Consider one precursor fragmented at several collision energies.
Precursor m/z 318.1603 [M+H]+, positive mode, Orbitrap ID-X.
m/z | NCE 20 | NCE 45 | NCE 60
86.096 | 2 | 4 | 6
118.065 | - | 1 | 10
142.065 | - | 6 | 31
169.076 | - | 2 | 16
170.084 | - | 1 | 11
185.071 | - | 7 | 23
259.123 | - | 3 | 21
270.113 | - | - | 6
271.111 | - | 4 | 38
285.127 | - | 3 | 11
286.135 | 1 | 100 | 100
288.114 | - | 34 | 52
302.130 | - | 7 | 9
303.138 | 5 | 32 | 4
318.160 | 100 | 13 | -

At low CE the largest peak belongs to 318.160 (C20H20N3O+); by high CE, 286.135 (C19H16N3+) is largest.
1. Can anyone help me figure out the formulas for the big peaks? 303.138 C19H17N3O+, 288.114 C18H14N3O+, 286.135 C19H16N3+, 285.127 C19H15N3+, 170.084 C11H10N2+, 169.076 C11H9N2+
2. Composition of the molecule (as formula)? C20H19N3O
3. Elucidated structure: COc1cc(=C2C=c3ccccc3=N2)[nH]c1=Cc1[nH]c(C)cc1C
4. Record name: Obatoclax
